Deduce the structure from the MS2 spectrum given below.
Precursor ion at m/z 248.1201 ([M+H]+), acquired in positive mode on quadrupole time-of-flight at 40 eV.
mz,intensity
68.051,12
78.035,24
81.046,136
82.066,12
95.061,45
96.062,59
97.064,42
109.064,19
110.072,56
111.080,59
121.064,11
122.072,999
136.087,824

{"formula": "C13H14FN3O", "rdbe": "8", "groups": "benzene ring, aryl fluoride", "smiles": "c1(C2CC2)nnc(COc2cccc(F)c2)n1C"}
